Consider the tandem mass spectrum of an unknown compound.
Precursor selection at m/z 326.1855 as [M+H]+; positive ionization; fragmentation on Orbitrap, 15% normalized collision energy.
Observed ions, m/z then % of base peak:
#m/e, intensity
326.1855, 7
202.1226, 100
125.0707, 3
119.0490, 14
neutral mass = 325.1790
precursor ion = C19H24N3O2+
fragments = 202.1226 C13H16NO+; 125.0707 C6H9N2O+; 119.0490 C8H7O+
formula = C19H23N3O2
rdbe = 10
groups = amide; benzene ring; piperidine; pyrimidine
smiles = Cc1cc(C)nc(OC2CCCN(C(=O)c3ccccc3C)C2)n1
